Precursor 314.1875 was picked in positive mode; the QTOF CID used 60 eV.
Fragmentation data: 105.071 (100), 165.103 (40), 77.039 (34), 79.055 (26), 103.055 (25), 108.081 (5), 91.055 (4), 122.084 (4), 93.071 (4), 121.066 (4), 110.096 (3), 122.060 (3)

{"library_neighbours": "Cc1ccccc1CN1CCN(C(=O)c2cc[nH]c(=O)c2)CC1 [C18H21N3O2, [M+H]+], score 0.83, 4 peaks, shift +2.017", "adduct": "[M+H]+", "neutral_mass": "313.1790", "formula": "C18H23N3O2", "rdbe": "9", "smiles": "Cc1ccc(CNC(=O)Cn2nc(C(C)(C)C)ccc2=O)cc1"}
